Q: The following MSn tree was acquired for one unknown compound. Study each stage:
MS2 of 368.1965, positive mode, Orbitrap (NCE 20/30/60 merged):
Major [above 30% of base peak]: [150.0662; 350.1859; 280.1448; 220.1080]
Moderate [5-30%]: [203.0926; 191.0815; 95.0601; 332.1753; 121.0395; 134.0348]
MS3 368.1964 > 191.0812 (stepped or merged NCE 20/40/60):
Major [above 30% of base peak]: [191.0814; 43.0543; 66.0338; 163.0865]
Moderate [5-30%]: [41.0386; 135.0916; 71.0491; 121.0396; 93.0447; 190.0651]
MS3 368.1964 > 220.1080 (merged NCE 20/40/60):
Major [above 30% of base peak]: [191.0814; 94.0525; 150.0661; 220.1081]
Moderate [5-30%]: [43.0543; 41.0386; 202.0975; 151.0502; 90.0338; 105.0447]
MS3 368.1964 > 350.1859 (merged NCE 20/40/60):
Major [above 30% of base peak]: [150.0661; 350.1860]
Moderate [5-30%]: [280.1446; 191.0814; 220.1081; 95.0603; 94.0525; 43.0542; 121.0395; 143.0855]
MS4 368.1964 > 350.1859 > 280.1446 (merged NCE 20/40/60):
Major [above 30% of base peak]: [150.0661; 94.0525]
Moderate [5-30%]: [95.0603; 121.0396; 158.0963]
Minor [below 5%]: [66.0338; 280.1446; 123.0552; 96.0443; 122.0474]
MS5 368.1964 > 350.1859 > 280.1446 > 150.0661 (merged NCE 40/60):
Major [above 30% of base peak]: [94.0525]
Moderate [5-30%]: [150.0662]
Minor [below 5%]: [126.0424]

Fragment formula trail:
C21H26N3O3+ -(C11H15NO)-> C10H11N2O2+
C21H26N3O3+ -(C10H12O)-> C11H14N3O2+
C21H26N3O3+ -(H2O)-> C21H24N3O2+ -(C4H6O)-> C17H18N3O+ -(C10H10)-> C7H8N3O+
What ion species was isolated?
[M+H]+
Anyone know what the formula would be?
C21H25N3O3
Top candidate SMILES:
CC(C)C(=O)Nc1cc(C(=O)N2CCC(O)(c3ccccc3)CC2)ccn1
